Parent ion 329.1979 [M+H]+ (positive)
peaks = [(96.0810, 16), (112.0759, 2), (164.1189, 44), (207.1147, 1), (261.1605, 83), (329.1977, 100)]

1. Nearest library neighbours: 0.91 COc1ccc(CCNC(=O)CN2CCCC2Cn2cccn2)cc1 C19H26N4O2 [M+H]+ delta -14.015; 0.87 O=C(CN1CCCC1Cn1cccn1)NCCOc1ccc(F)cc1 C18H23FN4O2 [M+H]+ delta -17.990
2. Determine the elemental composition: C18H24N4O2
3. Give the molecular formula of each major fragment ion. 261.1605 C15H21N2O2+; 164.1189 C9H14N3+; 96.0810 C6H10N+
4. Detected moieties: amide; tertiary amine; benzene ring; pyrrolidine; pyrazole
5. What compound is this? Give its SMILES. O=C(CN1CCCC1Cn1cccn1)NCCOc1ccccc1
6. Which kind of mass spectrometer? Bruker timsTOF Pro 2
7. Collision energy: 20 eV
8. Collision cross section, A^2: 178.8
